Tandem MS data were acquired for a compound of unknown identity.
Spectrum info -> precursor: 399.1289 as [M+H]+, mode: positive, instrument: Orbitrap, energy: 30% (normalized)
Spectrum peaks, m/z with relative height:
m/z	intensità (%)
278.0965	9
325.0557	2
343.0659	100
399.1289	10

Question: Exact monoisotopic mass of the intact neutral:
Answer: 398.1213
Question: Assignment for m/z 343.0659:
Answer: C16H12FN4O2S+
Question: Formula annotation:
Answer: C20H19FN4O2S
Question: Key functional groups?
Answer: sulfone; benzene ring; pyridine; pyrazole; aryl fluoride
Question: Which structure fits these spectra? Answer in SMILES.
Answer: CC(C)(C)S(=O)(=O)c1ccc2nccc(Nc3n[nH]c4ccc(F)cc34)c2c1
